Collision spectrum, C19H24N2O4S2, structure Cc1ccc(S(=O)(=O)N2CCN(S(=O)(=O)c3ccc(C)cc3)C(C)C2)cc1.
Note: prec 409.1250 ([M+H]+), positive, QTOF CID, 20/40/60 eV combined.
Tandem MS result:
70.0660 [59]
82.0655 [29]
91.0549 [482]
97.0767 [215]
98.0844 [136]
99.0925 [493]
139.0221 [52]
155.0172 [227]
198.0590 [40]
237.1067 [24]
241.1015 [86]
253.1015 [494]
254.1088 [303]
269.0964 [49]
409.1254 [1000]
